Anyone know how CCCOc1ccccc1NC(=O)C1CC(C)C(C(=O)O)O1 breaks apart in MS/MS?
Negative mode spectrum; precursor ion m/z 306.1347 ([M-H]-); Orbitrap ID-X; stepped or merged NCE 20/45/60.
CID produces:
strong [over 30%]:
134.025 306.135
medium [5 to 30%]:
57.034 107.038 108.045 118.030 220.098 246.077
